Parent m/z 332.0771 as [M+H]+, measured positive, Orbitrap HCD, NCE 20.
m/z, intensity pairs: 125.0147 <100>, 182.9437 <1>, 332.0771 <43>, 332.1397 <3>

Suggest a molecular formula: C14H13ClF3N3O
SMILES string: Cc1nn(Cc2ccccc2Cl)c(C)c1NC(=O)C(F)(F)F
